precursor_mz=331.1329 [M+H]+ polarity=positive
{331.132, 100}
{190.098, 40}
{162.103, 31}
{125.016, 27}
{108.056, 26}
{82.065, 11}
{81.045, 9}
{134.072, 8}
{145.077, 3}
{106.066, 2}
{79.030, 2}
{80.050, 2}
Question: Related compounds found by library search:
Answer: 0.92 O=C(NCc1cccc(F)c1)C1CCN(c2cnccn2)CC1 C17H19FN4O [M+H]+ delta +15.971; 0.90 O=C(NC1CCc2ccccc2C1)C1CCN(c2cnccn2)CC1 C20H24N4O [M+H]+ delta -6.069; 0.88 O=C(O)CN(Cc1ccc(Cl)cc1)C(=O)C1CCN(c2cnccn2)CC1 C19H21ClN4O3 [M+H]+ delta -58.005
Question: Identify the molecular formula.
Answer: C17H19ClN4O
Question: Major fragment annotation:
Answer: 190.098 C10H12N3O+, 162.103 C9H12N3+, 134.072 C7H8N3+, 125.016 C7H6Cl+, 108.056 C5H6N3+, 82.065 C5H8N+, 81.045 C4H5N2+
Question: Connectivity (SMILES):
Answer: O=C(NCc1ccccc1Cl)C1CCN(c2cnccn2)CC1
Question: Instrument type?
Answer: Bruker timsTOF Pro 2
Question: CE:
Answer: stepped 20/40/60 eV
Question: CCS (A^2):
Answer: 171.6
